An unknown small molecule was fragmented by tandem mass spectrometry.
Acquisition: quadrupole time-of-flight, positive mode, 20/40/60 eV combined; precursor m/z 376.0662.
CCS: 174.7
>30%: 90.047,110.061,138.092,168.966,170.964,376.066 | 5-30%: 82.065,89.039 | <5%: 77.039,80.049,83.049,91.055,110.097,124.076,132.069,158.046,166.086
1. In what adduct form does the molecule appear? [M+H]+
2. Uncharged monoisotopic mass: 375.0582
3. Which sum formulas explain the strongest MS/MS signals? 168.966 C7H6Br+, 138.092 C8H12NO+, 110.061 C6H8NO+, 90.047 C7H6+, 89.039 C7H5+
4. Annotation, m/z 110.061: C6H8NO+
5. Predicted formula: C17H18BrN3O2
6. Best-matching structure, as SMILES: CCc1noc(CC)c1Cc1nc(Cc2cccc(Br)c2)no1
